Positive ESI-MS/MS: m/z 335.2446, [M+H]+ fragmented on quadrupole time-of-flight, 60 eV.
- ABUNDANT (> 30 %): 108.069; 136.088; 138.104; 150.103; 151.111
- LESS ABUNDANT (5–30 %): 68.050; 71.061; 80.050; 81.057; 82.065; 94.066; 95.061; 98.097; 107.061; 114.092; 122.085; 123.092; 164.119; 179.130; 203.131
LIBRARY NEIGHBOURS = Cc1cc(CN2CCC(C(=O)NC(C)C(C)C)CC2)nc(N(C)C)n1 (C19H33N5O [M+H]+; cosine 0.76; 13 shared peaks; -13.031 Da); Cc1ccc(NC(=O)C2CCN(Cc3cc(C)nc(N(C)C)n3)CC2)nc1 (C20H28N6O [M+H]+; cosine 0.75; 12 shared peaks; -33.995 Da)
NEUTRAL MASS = 334.2369
FORMULA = C18H30N4O2
PRECURSOR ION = C18H31N4O2+
FRAGMENTS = 151.111 C10H15O+; 138.104 C7H12N3+; 136.088 C7H10N3+
RDBE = 6
GROUPS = tertiary amine; piperidine; pyrimidine
SMILES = Cc1cc(CN2CCC(OC3CCOCC3)CC2)nc(N(C)C)n1
